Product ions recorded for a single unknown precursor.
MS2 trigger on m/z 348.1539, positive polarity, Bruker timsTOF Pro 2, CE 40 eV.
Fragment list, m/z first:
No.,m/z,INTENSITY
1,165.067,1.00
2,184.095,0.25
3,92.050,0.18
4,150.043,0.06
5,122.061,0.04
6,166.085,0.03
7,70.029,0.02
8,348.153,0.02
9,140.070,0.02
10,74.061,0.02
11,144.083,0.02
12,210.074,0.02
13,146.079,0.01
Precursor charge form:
[M+H]+
Monoisotopic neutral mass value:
347.1457
Assign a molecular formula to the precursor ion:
C15H21F3N3O3+
Which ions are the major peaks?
184.095 C7H13F3NO+, 166.085 C7H11F3N+
Fragment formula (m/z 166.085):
C7H11F3N+
The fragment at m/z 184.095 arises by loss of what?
C8H8N2O2
Q: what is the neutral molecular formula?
C15H20F3N3O3
Unsaturation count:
6
Structural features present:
methoxy, urea, pyridine, morpholine, trifluoromethyl
Proper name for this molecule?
2-ethyl-N-(3-methoxy-6-methylpyridin-2-yl)-2-(trifluoromethyl)morpholine-4-carboxamide
Can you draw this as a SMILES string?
CCC1(C(F)(F)F)CN(C(=O)Nc2nc(C)ccc2OC)CCO1
